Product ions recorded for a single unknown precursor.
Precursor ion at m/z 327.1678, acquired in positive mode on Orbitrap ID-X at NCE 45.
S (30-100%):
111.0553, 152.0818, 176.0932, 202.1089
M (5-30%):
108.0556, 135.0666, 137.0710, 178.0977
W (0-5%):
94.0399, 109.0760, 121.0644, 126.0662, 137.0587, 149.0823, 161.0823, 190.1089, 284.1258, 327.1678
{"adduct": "[M+H]+", "formula": "C15H18N8O", "smiles": "n12ccnc(N3CCN(c4cc(OC)ncn4)CC3)c1nnc2C"}
